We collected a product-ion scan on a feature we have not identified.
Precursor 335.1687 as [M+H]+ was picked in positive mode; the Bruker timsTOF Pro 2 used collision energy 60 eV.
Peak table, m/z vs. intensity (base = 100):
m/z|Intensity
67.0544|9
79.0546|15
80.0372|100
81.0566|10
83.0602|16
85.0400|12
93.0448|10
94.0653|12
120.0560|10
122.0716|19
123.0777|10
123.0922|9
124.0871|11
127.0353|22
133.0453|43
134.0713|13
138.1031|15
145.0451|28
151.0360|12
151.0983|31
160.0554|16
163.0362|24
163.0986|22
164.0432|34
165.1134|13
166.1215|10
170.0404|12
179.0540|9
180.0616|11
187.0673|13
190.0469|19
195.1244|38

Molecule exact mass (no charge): 334.1605. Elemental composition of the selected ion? C17H21F2N4O+. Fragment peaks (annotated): 195.1244 C9H15N4O+, 164.0432 C10H6F2+, 163.0362 C10H5F2+, 151.0983 C7H11N4+, 145.0451 C10H6F+, 133.0453 C9H6F+, 127.0353 C7H5F2+, 122.0716 C6H8N3+. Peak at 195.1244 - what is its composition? C9H15N4O+. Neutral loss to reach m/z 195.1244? C8H6F2. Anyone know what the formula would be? C17H20F2N4O. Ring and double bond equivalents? 9. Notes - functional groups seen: alcohol, aniline nitrogen, benzene ring, pyrrolidine, aryl fluoride. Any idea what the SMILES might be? CCc1nnc(N2CC(O)CC2c2cc(F)ccc2F)nc1CC.
